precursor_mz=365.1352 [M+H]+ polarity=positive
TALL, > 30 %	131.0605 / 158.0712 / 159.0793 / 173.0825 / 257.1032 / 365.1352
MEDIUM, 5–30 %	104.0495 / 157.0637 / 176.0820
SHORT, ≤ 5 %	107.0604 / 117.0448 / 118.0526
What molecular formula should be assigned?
C18H16N6O3
How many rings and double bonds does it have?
14
What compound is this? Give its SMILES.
O=C(CCc1nc(-c2ccco2)no1)NCc1ccnc(-n2ccnc2)c1
Instrument:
Orbitrap ID-X
Which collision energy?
merged NCE 20/30/60
